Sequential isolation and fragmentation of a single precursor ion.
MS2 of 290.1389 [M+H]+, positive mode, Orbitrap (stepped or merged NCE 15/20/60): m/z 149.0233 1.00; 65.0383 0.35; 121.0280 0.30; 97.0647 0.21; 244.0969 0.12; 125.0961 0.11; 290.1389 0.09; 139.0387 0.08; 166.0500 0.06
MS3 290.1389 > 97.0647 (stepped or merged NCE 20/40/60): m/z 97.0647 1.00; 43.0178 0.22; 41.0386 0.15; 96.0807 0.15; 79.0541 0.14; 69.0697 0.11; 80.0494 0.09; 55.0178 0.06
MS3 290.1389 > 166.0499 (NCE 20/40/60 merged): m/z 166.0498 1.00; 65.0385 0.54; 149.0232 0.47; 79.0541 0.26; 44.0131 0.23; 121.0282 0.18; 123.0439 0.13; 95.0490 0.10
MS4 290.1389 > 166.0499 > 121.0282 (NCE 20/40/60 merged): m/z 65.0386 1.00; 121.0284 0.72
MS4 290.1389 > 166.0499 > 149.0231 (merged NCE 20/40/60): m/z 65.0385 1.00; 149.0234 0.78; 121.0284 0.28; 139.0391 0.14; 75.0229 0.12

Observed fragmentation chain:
C16H20NO4+ -(C10H11NO3)-> C6H9O+
C16H20NO4+ -(C8H12O)-> C8H8NO3+ -(CH3NO)-> C7H5O2+
C16H20NO4+ -(C8H12O)-> C8H8NO3+ -(H3N)-> C8H5O3+
Question: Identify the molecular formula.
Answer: C16H19NO4
Question: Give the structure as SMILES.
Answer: c1c(C(=O)O)cccc1C(=O)NC1CC12CC(OCC)C2
